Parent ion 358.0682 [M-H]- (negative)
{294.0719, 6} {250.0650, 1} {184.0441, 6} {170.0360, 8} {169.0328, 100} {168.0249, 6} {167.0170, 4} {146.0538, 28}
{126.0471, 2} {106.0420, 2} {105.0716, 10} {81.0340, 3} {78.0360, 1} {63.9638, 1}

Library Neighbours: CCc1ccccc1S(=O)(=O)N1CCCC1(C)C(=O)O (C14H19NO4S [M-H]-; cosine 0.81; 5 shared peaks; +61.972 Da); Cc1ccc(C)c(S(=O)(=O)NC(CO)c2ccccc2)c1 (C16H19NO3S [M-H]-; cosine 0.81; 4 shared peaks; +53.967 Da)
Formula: C14H15F2N3O4S
Precursor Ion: C14H14F2N3O4S-
Fragments: 294.0719 C13H13FN3O2S-; 169.0328 C8H9O2S-; 146.0538 C5H6F2N3-
Groups: carboxylic acid, sulfonamide, benzene ring, pyrazole
Name: 5-{[1-(2,2-difluoroethyl)-1H-pyrazol-3-yl]sulfamoyl}-2-ethylbenzoic acid
Smiles: CCc1ccc(S(=O)(=O)Nc2ccn(CC(F)F)n2)cc1C(=O)O
Instrument: Bruker timsTOF Pro 2
Collision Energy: 40 eV
Ccs: 170.0
